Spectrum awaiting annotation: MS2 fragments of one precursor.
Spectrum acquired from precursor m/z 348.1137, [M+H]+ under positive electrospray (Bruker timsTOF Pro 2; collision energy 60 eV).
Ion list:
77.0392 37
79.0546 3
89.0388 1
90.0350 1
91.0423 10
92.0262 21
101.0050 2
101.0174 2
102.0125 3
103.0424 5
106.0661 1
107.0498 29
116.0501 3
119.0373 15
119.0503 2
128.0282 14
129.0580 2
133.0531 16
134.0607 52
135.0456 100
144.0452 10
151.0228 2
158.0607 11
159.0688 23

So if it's [M+H]+, the molecule itself is 348.1137 - 1.0073 = 347.1064 Da.
Accurate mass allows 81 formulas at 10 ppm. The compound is C15H17N5O3S (+3.5 ppm, 10 rings plus double bonds).
Product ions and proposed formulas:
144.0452 C9H6NO+, loss of C6H12N4O2S
128.0282 C4H6N3S+, loss of C11H12N2O3
107.0498 C7H7O+, loss of C8H11N5O2S
102.0125 C2H4N3S+, loss of C13H14N2O3
77.0392 C6H5+, loss of C9H13N5O3S; phenyl
Each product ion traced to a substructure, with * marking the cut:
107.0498 *c1ccc(OC)cc1
102.0125 *Sc1nncn1*
77.0392 *c1ccc(*)cc1
The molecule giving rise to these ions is COCCn1cnnc1SCc1noc(-c2ccc(OC)cc2)n1 (C15H17N5O3S).
